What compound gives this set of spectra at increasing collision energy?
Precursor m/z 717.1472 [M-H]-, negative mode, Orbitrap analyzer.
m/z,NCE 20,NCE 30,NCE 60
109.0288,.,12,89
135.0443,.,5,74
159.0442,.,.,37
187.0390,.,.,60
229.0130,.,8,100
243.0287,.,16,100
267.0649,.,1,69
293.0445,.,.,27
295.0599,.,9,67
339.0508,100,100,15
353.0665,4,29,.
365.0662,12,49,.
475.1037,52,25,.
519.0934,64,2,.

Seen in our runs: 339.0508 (C18H11O7-) tops the low-energy scan, 229.0130 (C12H5O5-) tops the high-energy scan.
1. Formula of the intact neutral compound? C36H30O16
2. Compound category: Lignans, neolignans and related compounds / Aryltetralin lignans
3. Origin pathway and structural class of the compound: Shikimates and Phenylpropanoids / Lignans
4. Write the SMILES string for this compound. C1=C(C(=O)OC(Cc2ccc(O)c(O)c2)C(=O)O)C(C(=O)OC(Cc2ccc(O)c(O)c2)C(=O)O)C(c2ccc(O)c(O)c2)c2cc(O)c(O)cc21
5. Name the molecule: Rabdosiin
6. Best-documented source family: Boraginaceae
